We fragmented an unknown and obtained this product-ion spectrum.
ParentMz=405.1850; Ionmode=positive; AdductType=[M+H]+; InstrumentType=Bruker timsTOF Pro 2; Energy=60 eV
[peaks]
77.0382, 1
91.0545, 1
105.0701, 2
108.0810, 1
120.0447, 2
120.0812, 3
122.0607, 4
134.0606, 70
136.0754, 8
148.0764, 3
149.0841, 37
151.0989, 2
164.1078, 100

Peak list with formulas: 164.1078 C10H14NO+, 149.0841 C9H11NO+, 136.0754 C8H10NO+, 134.0606 C8H8NO+, 122.0607 C7H8NO+. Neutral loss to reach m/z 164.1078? C11H15NO3S. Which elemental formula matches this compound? C21H28N2O4S. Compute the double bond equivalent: 9. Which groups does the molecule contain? methoxy; aniline nitrogen; sulfonamide; benzene ring; piperazine. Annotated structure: CCOc1ccccc1N1CCN(S(=O)(=O)c2cc(C)c(C)cc2OC)CC1.
